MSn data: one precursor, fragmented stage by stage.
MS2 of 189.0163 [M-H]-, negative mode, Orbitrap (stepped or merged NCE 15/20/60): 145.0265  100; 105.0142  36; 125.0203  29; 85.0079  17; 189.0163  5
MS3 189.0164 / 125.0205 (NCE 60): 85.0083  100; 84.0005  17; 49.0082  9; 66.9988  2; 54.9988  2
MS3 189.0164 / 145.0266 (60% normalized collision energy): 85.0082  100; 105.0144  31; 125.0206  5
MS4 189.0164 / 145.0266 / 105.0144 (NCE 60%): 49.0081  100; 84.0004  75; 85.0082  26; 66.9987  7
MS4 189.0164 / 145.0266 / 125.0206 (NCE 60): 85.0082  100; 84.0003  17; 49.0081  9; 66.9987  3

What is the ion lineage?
C8H4F3O2-, minus CHFO2 gives C7H3F2-
C8H4F3O2-, minus CO2 gives C7H4F3-, minus F2H2 gives C7H2F-
C8H4F3O2-, minus CO2 gives C7H4F3-, minus FH gives C7H3F2-
{"formula": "C8H5F3O2", "smiles": "O=C(O)c1ccc(C(F)F)cc1F", "name": "4-(difluoromethyl)-2-fluorobenzoic acid"}
